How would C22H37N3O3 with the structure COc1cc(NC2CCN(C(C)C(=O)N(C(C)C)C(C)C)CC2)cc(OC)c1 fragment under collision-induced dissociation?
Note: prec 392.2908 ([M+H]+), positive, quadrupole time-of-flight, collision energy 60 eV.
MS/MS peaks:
79.0556=7 C6H7+
81.0711=13 C6H9+
82.0663=9 C5H8N+
84.0818=5 C5H10N+
98.0975=8 C6H12N+
110.0975=32 C7H12N+
148.0766=8 C9H10NO+
154.0873=19 C8H12NO2+
160.0768=13 C10H10NO+
165.0919=5 C10H13O2+
166.0870=7 C9H12NO2+
174.0919=11 C11H12NO+
175.0998=13 C11H13NO+
176.0714=44 C10H10NO2+
178.0868=14 C10H12NO2+
180.1029=9 C10H14NO2+
190.0878=54 C11H12NO2+
191.0947=31 C11H13NO2+
204.1029=4 C12H14NO2+
206.1186=100 C12H16NO2+
Ion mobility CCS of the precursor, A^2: 208.3
